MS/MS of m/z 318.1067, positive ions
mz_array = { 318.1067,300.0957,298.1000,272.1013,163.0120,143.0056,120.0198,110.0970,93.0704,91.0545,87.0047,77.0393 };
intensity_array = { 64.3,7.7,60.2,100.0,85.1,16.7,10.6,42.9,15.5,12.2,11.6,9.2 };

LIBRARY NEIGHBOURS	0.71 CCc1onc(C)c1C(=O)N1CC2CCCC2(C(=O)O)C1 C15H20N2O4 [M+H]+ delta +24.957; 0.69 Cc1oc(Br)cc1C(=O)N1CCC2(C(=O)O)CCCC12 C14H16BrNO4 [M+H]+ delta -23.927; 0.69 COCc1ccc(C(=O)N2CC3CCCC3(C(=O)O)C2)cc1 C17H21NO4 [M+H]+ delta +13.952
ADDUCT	[M+H]+
NEUTRAL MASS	317.0987
FORMULA	C13H14F3N3O3
FRAGMENTS	298.1000 C13H14F2N3O3+; 272.1013 C12H13F3N3O+; 163.0120 C5H2F3N2O+
NEUTRAL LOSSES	FH (hydrogen fluoride) to 298.1000; CH2O2 (formic acid (or H2O + CO)) to 272.1013
GROUPS	carboxylic acid, amide, pyrrolidine, pyrazole, trifluoromethyl
SMILES	O=C(c1[nH]ncc1C(F)(F)F)N1CCC2(C(=O)O)CCCC12
NAME	rac-(3aR,6aS)-1-[4-(trifluoromethyl)-1H-pyrazole-5-carbonyl]-octahydrocyclopenta[b]pyrrole-3a-carboxylic acid
INSTRUMENT	Bruker timsTOF Pro 2
COLLISION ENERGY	20/40/60 eV combined
CCS	162.8
